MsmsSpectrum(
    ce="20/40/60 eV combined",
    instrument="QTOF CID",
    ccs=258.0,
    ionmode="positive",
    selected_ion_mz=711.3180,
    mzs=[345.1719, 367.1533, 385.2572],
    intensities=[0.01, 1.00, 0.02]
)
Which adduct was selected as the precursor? [2M+Na]+
Predicted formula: C21H20N4O
Main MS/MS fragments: 367.1533 C21H20N4NaO+
